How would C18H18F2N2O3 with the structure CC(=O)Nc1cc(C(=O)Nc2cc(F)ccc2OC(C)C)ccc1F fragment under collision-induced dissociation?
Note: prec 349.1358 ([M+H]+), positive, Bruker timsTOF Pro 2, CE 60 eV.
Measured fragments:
faint (up to 5%): 111.0245 [C6H4FO+] / 124.0561 [C7H7FN+]
moderate (5 to 30%): 83.0290 [C5H4F+] / 90.0338 [C6H4N+] / 152.0511 [C8H7FNO+] / 180.0457 [C9H7FNO2+]
intense (over 30%): 110.0402 [C6H5FN+] / 138.0354 [C7H5FNO+]
